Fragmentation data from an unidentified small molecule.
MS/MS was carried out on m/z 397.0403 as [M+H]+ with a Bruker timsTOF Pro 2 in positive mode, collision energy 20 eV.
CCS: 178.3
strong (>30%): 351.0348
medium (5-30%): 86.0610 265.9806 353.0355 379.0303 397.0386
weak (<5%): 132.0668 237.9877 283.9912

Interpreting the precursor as [M+H]+ gives M = 397.0403 - 1.0073, i.e. 396.0330 Da.
The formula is C16H17BrN2O5 (+2.4 ppm, RDBE 9).
Assign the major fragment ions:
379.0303 C16H16BrN2O4+, loss of water (H2O)
351.0348 C15H16BrN2O3+, loss of formic acid (or H2O + CO) (CH2O2)
265.9806 C11H9BrNO2+, loss of C5H9NO3
237.9877 C10H9BrNO+, loss of C6H9NO4
86.0610 C4H8NO+, loss of C12H10BrNO4
Structural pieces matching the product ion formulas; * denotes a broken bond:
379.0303 *C(=O)C1COCCN1C(=O)C1CCN(c2ccccc2Br)C1=O
351.0348 *C1COCCN1C(=O)C1CCN(c2ccccc2Br)C1=O
265.9806 *C(=O)C1CCN(c2ccccc2Br)C1=O
237.9877 *C1CCN(c2ccccc2Br)C1=O
Name: 4-[1-(2-bromophenyl)-2-oxopyrrolidine-3-carbonyl]morpholine-3-carboxylic acid; Formula: C16H17BrN2O5; SMILES: O=C(O)C1COCCN1C(=O)C1CCN(c2ccccc2Br)C1=O
Be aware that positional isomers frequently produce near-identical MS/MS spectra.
